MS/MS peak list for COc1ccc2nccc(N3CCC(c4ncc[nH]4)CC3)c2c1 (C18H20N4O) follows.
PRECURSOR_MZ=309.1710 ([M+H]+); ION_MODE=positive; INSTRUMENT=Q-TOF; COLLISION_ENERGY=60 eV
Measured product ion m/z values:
(117.058; 0.75) = C8H7N+
(119.061; 0.78) = C7H7N2+
(132.069; 0.65) = C8H8N2+
(135.093; 0.62) = C8H11N2+
(144.070; 0.68) = C9H8N2+
(145.053; 1.00)
(173.072; 0.74) = C10H9N2O+
(187.088; 0.75) = C11H11N2O+
